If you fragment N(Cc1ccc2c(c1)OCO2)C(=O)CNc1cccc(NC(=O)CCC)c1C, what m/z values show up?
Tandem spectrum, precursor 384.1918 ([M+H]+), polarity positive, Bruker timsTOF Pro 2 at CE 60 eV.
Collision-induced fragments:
{"msms": [[77.039, 22, "C6H5+"], [79.055, 8, "C6H7+"], [105.034, 10, "C7H5O+"], [107.074, 3, "C7H9N+"], [135.045, 100, "C8H7O2+"], [135.092, 7, "C8H11N2+"]]}
